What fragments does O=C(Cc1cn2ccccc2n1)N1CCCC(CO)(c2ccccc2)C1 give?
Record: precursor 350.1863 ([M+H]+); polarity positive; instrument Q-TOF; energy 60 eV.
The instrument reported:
    {78.0339, 7}
    {82.0652, 3}
    {91.0543, 17}
    {105.0450, 30}
    {129.0702, 3}
    {131.0609, 100}
    {159.0562, 7}
